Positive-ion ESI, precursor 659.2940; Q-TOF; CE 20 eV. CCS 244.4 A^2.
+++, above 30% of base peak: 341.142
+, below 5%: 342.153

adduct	[2M+Na]+
formula	C16H22N4OS
